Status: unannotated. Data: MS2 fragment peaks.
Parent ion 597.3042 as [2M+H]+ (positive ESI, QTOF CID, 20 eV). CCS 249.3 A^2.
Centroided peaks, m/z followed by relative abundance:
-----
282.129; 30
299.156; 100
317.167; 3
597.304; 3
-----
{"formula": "C18H19FN2O", "smiles": "NCc1cccc(NC(=O)C2(c3ccc(F)cc3)CCC2)c1", "name": "N-[3-(aminomethyl)phenyl]-1-(4-fluorophenyl)cyclobutane-1-carboxamide"}
